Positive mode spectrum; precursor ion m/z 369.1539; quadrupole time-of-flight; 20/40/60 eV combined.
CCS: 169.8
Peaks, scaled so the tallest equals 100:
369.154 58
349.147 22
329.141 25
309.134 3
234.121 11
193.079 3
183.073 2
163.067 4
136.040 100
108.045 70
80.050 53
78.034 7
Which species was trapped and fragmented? [M+H]+
Molecular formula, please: C17H19F3N4O2
Detected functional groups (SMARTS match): amide, pyridine, imidazole, trifluoromethyl
Resolved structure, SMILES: CN(CC1CCc2nc(C(F)(F)F)cn2C1)C(=O)Cn1ccccc1=O
